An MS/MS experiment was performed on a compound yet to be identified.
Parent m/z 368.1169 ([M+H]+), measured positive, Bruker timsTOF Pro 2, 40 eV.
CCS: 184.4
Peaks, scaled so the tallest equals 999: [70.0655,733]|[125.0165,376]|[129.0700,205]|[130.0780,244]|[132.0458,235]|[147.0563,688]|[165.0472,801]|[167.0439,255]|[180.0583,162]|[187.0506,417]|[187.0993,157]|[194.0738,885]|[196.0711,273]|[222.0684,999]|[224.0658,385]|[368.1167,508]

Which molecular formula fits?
C20H18ClN3O2
Annotated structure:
O=C(Cn1ncc(=O)c2ccccc21)N1CCCC1c1cccc(Cl)c1
